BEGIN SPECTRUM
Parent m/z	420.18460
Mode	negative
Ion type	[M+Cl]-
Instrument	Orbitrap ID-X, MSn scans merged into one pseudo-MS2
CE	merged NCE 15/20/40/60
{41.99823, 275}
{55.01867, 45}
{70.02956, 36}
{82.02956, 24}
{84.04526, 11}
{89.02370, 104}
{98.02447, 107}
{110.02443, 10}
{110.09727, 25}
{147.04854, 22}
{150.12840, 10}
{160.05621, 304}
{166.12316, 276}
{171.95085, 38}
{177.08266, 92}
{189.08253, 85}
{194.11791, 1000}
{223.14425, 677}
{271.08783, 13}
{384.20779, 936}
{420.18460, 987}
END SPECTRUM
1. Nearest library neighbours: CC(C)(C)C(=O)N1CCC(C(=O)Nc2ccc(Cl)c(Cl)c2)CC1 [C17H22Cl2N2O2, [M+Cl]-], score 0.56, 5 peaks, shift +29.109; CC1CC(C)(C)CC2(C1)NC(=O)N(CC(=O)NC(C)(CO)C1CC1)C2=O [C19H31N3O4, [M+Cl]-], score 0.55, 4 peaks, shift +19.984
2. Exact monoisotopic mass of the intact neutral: 385.2166
3. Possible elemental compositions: C19H32ClF4N (-1.9 ppm), C22H28FN3O2 (-3.5 ppm), C14H29F2N5O5 (+4.0 ppm); 26 CHNOPSFCl formulas within 5 ppm
4. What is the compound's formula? C22H28FN3O2
5. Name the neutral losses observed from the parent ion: ClH (hydrogen chloride) to 384.20779
6. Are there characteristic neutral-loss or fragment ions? 41.99823 = cyanate
7. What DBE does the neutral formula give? 10
8. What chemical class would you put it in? Indoles and derivatives / Indoles
9. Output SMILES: c1[nH]c2ccc(F)cc2c1CCN1CC(C(=O)NC2CCCCCC2)CC1=O
10. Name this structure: N-cycloheptyl-1-[2-(5-fluoro-1H-indol-3-yl)ethyl]-5-oxopyrrolidine-3-carboxamide
